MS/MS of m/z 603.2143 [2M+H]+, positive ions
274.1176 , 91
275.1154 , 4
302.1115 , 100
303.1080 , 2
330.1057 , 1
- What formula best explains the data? C13H14F3N3O2
- Annotated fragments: 302.1115 C13H15F3N3O2+
- Which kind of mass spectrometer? Bruker timsTOF Pro 2
- Collision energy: 20 eV
- CCS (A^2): 223.8
